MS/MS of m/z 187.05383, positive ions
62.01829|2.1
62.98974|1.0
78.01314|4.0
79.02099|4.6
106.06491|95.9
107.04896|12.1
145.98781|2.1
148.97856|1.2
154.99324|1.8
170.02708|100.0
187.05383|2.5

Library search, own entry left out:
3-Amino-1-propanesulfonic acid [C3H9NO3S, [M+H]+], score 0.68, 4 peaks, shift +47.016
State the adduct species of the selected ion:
[M+H]+
Monoisotopic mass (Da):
186.0463
Candidate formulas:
C5H4F2N6 (0.0 ppm), C7H10N2O2S (+1.4 ppm), C15H6 (-2.1 ppm), C6H12ClFO3 (+3.5 ppm); 7 CHNOPSFCl formulas within 5 ppm
Neutral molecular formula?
C7H10N2O2S
Assign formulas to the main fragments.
170.02708 C7H8NO2S+; 106.06491 C7H8N+
Assign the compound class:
Benzene and substituted derivatives / Benzenesulfonamides
Compound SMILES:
NCc1ccc(S(N)(=O)=O)cc1
Structure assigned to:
mafenide
Which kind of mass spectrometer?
Orbitrap ID-X
Which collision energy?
NCE 20
